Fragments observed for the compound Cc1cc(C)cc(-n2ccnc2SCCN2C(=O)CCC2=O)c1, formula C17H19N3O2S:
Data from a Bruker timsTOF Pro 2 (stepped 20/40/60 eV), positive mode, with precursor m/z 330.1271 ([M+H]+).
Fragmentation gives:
| 98.061 | 18 | (C5H8NO+)
| 126.056 | 100 | (C6H8NO2+)
| 203.064 | 3 | (C11H11N2S+)
| 205.080 | 11 | (C11H13N2S+)
| 330.127 | 87 | (C17H20N3O2S+)
